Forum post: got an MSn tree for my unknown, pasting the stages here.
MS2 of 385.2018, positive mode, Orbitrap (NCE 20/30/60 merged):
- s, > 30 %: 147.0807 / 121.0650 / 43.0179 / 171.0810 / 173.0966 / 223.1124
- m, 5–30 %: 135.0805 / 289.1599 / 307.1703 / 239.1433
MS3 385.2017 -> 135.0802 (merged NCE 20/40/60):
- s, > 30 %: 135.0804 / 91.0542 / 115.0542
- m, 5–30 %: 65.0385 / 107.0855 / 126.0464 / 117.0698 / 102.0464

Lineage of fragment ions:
C23H29O5+ -(C14H18O4)-> C9H11O+
Precursor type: [M+H-H2O]+. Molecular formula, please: C23H30O6. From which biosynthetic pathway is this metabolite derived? Terpenoids > Steroids. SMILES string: CC(=O)OCC(=O)C1(O)CCC2C3CCC4=CC(=O)C=CC4(C)C3C(O)CC21C. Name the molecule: prednisolone acetate.
